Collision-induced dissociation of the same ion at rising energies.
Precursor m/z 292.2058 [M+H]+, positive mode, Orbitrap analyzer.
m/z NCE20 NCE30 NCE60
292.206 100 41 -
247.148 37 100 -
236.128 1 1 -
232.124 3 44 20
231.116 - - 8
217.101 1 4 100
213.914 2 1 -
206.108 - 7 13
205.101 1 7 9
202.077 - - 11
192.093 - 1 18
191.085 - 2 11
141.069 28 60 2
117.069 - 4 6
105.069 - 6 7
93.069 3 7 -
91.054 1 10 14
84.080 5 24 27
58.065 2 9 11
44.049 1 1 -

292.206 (C21H26N+) rules the low-energy spectrum, and 217.101 (C17H13+) rules the high-energy one.
Fragments	247.148 C19H19+; 232.124 C18H16+; 217.101 C17H13+; 206.108 C16H14+; 202.077 C16H10+; 192.093 C15H12+; 191.085 C15H11+; 141.069 C11H9+
Formula	C21H25N
Smiles	CN(C)CCC=C1c2ccccc2C(C)(C)c2ccccc21
Name	Melitracen
